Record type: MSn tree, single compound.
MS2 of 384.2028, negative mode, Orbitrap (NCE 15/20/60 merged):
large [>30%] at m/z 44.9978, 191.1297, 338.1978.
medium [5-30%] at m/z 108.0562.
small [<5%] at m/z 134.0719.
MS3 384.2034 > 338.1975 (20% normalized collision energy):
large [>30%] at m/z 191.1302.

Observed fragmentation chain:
C20H26N5O3- -(CH2O2)-> C19H24N5O-
1. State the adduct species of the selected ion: [M+HCOO]-
2. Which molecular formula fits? C19H25N5O
3. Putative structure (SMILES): Cc1cc(NC2CCN(C(=O)Nc3ccc(C)c(C)c3)CC2)ncn1
